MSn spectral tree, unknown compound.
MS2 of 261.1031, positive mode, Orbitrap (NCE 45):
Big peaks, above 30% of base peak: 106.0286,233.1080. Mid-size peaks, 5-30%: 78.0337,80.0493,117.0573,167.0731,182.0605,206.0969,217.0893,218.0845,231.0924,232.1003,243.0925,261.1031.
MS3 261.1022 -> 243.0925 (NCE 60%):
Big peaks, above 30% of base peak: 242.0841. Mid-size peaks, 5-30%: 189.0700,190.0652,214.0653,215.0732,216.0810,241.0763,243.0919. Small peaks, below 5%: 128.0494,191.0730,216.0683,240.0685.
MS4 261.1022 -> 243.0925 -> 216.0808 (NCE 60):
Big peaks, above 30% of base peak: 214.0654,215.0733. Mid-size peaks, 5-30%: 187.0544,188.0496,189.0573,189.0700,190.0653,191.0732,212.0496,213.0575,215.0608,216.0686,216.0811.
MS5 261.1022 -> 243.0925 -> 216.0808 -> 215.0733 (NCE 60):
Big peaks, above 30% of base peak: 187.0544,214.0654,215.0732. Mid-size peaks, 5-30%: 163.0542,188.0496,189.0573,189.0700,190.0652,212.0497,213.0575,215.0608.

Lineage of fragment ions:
C17H13N2O+ -(H2O)-> C17H11N2+ -(CHN)-> C16H10N+ -(H)-> C16H9N+
Adduct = [M+H]+
Formula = C17H12N2O
Smiles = O=C(C=Cc1ccc2ccccc2n1)c1ccncc1
